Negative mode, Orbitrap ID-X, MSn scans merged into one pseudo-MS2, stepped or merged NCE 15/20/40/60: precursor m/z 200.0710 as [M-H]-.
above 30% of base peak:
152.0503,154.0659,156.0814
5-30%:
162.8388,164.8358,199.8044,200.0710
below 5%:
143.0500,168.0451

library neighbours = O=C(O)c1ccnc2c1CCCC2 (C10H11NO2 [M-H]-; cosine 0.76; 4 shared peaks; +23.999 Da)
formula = C12H11NO2
precursor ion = C12H10NO2-
fragments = 168.0451 C11H6NO-; 156.0814 C11H10N-; 154.0659 C11H8N-; 152.0503 C11H6N-
neutral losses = CO2 (carbon dioxide) to 156.0814; CH2O2 (formic acid (or H2O + CO)) to 154.0659
groups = carboxylic acid; nitrile; benzene ring
smiles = c12ccccc1CCC(C#N)(C(=O)O)C2
